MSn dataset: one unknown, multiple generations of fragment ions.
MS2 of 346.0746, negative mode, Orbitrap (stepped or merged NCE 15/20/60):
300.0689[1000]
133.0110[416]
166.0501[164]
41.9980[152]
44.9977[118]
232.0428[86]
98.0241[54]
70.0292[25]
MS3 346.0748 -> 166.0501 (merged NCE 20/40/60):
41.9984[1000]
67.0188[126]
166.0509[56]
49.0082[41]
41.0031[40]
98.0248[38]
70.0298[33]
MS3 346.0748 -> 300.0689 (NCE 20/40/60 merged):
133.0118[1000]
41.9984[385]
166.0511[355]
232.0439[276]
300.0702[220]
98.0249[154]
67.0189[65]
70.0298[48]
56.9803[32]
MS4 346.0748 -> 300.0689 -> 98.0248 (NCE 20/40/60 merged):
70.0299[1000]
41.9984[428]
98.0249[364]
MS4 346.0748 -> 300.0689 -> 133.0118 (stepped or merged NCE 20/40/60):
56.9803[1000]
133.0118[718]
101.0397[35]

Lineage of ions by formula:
C17H16NO5S- -(C9H8O2S)-> C8H8NO3-
C17H16NO5S- -(CH2O2)-> C16H14NO3S- -(C12H10OS)-> C4H4NO2-
C17H16NO5S- -(CH2O2)-> C16H14NO3S- -(C8H9NO3)-> C8H5S-
{"adduct": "[M+HCOO]-", "formula": "C16H15NO3S", "smiles": "CC(O)(CNC(=O)c1cc2ccccc2s1)c1ccco1"}
